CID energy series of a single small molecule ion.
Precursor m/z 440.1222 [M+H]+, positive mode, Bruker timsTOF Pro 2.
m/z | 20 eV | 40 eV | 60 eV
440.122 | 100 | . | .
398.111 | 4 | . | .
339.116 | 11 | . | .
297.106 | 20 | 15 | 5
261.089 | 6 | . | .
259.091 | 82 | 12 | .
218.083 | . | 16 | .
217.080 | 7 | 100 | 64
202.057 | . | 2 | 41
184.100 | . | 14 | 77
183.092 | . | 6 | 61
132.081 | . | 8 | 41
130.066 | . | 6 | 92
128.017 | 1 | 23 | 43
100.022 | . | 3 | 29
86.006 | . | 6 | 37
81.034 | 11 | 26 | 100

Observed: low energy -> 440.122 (C21H22N5O2S2+) base peak; high energy -> 81.034 (C5H5O+) base peak.
- Which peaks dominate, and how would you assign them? 259.091 C14H15N2OS+; 217.080 C12H13N2S+; 202.057 C11H10N2S+; 132.081 C9H10N+; 130.066 C9H8N+; 100.022 C4H6NS+; 86.006 C3H4NS+; 81.034 C5H5O+
- Which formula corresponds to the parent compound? C21H21N5O2S2
- SMILES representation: CCc1ccccc1N(C(C)=O)c1nc(CSc2nncn2Cc2ccco2)cs1
